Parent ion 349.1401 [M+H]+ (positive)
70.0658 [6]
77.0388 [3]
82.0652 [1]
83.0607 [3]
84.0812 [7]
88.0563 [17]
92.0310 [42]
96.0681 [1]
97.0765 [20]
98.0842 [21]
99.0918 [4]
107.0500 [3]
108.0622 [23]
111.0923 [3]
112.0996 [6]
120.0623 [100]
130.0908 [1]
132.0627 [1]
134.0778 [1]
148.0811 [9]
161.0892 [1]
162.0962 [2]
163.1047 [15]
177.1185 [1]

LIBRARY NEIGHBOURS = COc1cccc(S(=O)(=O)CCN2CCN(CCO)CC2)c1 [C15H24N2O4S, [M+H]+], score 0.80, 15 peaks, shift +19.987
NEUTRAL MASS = 348.1319
CANDIDATE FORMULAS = C15H22F2N2O3S (+2.6 ppm), C26H17F (+4.0 ppm), C17H23ClF2O3 (+7.0 ppm), C10H20F4N6OS (-7.8 ppm); 86 CHNOPSFCl formulas within 10 ppm
FORMULA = C15H22F2N2O3S
SMILES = COc1cccc(S(=O)(=O)CCN2CCN(CC(F)F)CC2)c1
INSTRUMENT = Bruker timsTOF Pro 2
COLLISION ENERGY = 60 eV
CCS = 179.7
